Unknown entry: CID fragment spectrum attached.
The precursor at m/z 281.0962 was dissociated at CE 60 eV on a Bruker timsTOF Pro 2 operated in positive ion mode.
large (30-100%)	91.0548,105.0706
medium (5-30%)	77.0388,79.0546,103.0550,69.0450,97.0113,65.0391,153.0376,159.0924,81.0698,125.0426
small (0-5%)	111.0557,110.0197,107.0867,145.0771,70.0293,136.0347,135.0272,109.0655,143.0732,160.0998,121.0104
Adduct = [M+H]+
Fragments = 105.0706 C8H9+, 103.0550 C8H7+, 91.0548 C7H7+, 77.0388 C6H5+, 69.0450 C3H5N2+
Formula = C13H16N2O3S
Rdbe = 7
Smiles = Cc1nc(C(C)S(=O)(=O)c2ccc(C)c(C)c2)no1
